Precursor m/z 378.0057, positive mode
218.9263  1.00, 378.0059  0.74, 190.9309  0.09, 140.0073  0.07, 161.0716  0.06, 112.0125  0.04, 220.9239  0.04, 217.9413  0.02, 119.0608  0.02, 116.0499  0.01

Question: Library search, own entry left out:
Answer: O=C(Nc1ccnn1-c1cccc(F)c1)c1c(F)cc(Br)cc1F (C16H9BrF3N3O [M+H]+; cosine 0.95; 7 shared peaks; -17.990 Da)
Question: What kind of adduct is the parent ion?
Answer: [M+H]+
Question: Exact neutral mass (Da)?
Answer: 376.9975
Question: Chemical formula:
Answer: C16H10BrF2N3O
Question: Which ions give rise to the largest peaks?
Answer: 218.9263 C7H2BrF2O+, 190.9309 C6H2BrF2+, 112.0125 C6H2F2+
Question: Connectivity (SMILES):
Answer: O=C(Nc1ccnn1-c1ccccc1)c1c(F)cc(Br)cc1F
Question: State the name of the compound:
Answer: 4-bromo-2,6-difluoro-N-(1-phenyl-1H-pyrazol-5-yl)benzamide
Question: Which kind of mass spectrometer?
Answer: Bruker timsTOF Pro 2
Question: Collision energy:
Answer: 20/40/60 eV combined
Question: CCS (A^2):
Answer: 175.3
